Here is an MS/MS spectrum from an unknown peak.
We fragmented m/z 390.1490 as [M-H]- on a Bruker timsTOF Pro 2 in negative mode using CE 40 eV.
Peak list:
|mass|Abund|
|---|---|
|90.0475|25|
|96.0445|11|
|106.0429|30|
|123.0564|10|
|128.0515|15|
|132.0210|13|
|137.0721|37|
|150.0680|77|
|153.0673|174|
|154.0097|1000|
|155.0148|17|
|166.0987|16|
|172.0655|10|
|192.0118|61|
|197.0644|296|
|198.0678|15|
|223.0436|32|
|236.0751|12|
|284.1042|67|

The [M-H]- assignment implies a neutral mass of 390.1490 + 1.0073 = 391.1563 Da.
Neutral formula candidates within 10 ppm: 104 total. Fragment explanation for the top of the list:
C19H25N3O4S -0.8 ppm, 100%
C17H19F2N7O2 -1.4 ppm, 100%
C12H25N9O2S2 -2.5 ppm, 99%
C18H23FN5O2P -2.7 ppm, 100%
C17H19F2N7O2 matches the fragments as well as C19H25N3O4S; still, the formula is C19H25N3O4S (-0.8 ppm, RDBE 9).
Key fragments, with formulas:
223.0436 C11H11O3S-, loss of C8H13N3O
197.0644 C10H13O2S-, loss of C9H11N3O2
192.0118 C9H6NO2S-, loss of C10H18N2O2
150.0680 C7H8N3O-, loss of C12H16O3S
137.0721 C7H9N2O-, loss of C12H15NO3S
The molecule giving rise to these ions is Cc1noc(C2CCCN(C(=O)Cc3ccc(S(=O)(=O)C(C)C)cc3)C2)n1 (C19H25N3O4S).
